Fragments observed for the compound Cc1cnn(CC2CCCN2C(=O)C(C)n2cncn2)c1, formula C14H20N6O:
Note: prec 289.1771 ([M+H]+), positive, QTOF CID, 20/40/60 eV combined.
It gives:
82.0655   2 | 84.0810   26 | 96.0560   11 | 110.0968   5 | 112.0759   5 | 138.0918   6 | 207.1246   100 | 220.1448   11 | 289.1778   24
Ion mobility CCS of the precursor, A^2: 167.7
